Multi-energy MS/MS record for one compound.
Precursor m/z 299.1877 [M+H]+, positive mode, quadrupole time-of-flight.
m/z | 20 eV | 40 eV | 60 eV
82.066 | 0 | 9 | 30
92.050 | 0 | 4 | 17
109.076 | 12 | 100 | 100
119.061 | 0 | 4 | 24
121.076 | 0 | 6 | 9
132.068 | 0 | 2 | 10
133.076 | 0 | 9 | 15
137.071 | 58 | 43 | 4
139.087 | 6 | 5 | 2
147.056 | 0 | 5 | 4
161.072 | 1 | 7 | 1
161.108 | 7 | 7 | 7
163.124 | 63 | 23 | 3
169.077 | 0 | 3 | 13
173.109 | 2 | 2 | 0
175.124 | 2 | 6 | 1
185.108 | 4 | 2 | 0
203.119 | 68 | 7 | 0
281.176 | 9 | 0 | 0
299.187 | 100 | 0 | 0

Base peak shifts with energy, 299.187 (C17H23N4O+) first, then 109.076 (C6H9N2+) at the top of the ramp.
Annotate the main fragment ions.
203.119 C12H15N2O+; 169.077 C11H9N2+; 163.124 C10H15N2+; 137.071 C7H9N2O+; 133.076 C8H9N2+; 119.061 C7H7N2+; 109.076 C6H9N2+; 92.050 C6H6N+
Neutral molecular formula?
C17H22N4O
2D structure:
Cc1cc(C)n(CC(=O)Nc2ccccc2N2CCCC2)n1
